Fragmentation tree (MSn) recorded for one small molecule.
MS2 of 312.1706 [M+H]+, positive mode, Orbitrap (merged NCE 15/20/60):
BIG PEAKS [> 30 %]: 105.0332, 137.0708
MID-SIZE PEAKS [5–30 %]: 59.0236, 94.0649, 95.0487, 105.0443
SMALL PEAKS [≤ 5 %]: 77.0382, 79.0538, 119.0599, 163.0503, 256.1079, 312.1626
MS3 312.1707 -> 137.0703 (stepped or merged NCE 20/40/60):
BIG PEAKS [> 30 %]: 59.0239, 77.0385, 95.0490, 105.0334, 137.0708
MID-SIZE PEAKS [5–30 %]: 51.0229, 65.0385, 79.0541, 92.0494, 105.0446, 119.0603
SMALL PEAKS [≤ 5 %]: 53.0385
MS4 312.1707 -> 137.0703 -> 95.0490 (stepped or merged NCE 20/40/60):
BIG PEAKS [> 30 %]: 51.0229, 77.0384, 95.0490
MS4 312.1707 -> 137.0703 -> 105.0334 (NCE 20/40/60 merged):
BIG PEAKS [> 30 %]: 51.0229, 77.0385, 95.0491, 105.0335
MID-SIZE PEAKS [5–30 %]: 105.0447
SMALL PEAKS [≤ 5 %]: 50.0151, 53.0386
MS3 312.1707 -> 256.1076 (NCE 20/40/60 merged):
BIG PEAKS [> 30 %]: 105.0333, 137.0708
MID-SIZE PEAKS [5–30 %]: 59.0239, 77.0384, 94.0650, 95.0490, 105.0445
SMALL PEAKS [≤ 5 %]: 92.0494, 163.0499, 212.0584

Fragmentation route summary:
C18H22N3O2+ -(C11H13NO)-> C7H9N2O+ -(CH2N2)-> C6H7O+
C18H22N3O2+ -(C11H13NO)-> C7H9N2O+ -(H4N2)-> C7H5O+
C18H22N3O2+ -(C4H8)-> C14H14N3O2+
formula: C18H21N3O2
smiles: CC(C)(C)N(NC(=O)Nc1ccccc1)C(=O)c1ccccc1
